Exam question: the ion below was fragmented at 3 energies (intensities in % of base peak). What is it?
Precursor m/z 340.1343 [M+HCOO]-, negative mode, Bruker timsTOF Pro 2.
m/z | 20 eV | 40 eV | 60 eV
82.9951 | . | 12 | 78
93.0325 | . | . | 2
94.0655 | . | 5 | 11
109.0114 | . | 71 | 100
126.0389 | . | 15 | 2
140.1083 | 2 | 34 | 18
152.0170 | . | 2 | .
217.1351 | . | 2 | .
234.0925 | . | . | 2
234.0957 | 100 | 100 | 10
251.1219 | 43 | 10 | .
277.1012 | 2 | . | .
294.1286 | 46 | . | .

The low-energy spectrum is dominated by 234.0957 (C13H16NOS-), the high-energy spectrum by 109.0114 (C6H5S-).
fragments: 294.1286 C14H20N3O2S-; 251.1219 C13H19N2OS-; 234.0957 C13H16NOS-; 140.1083 C8H14NO-; 126.0389 C6H8NS-; 109.0114 C6H5S-; 94.0655 C6H8N-; 82.9951 C4H3S-
formula: C14H21N3O2S
smiles: NC(=O)NC(CC(=O)NCC1CCCC1)c1cccs1
name: 3-(carbamoylamino)-N-(cyclopentylmethyl)-3-(thiophen-2-yl)propanamide
